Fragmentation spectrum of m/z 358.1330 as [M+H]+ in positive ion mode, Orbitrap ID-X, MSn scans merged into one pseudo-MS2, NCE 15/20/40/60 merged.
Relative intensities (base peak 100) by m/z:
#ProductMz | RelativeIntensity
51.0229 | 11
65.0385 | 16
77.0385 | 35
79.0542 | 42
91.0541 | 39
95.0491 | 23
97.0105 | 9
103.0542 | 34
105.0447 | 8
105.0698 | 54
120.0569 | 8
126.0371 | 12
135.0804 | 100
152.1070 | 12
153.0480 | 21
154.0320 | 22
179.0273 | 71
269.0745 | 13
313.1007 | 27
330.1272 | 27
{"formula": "C17H19N5O2S", "smiles": "n1cn(-c2sc(C)c(C)c2C(=O)NCCc2ccc(OC)cc2)nn1"}
